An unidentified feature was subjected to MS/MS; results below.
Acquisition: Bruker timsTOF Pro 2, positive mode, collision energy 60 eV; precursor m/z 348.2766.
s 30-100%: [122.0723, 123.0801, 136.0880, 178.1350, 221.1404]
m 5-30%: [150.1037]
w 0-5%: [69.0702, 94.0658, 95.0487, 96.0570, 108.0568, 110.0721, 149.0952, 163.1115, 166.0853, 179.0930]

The [M+H]+ assignment implies a neutral mass of 348.2766 - 1.0073 = 347.2693 Da.
Mass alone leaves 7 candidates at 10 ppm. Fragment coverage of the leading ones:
C16H34FN5O2 -1.0 ppm, 62%
C19H33N5O +2.3 ppm, 100%
C17H38N3O2P -2.4 ppm, 22%
C19H33N5O accounts for the largest share of fragment intensity and is selected (+2.3 ppm, RDBE 6).
Interpretation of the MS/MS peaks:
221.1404 C11H17N4O+, loss of C8H17N
178.1350 C10H16N3+, loss of C9H18N2O
166.0853 C7H10N4O+, loss of C12H24N
150.1037 C8H12N3+, loss of C11H22N2O
136.0880 C7H10N3+, loss of C12H24N2O
123.0801 C8H11O+, loss of C11H23N5
122.0723 C6H8N3+, loss of C13H26N2O
Annotation: CC1CCC(NC(=O)NCCCc2nnc3n2CCCCC3)C(C)C1, C19H33N5O
